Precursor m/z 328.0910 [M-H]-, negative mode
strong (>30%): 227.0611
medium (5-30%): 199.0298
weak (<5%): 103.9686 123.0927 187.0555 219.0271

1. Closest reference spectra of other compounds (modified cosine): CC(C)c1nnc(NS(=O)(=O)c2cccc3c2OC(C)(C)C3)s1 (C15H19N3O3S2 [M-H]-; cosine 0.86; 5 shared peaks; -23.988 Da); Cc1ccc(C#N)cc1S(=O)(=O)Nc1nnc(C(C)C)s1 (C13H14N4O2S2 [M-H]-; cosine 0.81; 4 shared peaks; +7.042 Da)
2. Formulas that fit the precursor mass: C12H25ClNO3PS (+0.4 ppm), C12H19N5O2S2 (+0.8 ppm), C20H15N3S (-1.2 ppm), C23H11N3 (+9.1 ppm); 61 CHNOPSFCl formulas within 10 ppm
3. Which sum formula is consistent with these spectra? C12H19N5O2S2
4. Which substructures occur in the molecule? sulfonamide, pyrazole
5. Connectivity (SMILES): CCn1nc(C)c(S(=O)(=O)Nc2nnc(C(C)C)s2)c1C
6. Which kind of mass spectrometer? Bruker timsTOF Pro 2
7. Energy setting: 40 eV
8. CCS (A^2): 175.9
